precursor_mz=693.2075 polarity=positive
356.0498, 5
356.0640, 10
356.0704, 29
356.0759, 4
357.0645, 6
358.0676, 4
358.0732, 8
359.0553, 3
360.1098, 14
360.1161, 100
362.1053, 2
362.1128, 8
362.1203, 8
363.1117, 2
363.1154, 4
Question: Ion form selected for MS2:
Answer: [2M+Na]+
Question: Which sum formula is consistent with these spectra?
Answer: C16H18FN3O2S
Question: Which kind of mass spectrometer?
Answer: Bruker timsTOF Pro 2
Question: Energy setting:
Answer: 40 eV
